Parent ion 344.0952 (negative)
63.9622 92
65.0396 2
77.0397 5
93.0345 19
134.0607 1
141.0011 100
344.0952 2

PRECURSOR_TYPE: [M-H]-
Composition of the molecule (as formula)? C18H19NO4S
Major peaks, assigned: 141.0011 C6H5O2S-; 77.0397 C6H5-; 63.9622 O2S-
Connectivity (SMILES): CC(=O)c1cccc(NC(=O)CCCS(=O)(=O)c2ccccc2)c1
Instrument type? Orbitrap ID-X, MSn scans merged into one pseudo-MS2
Which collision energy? stepped or merged NCE 20/30/40/60
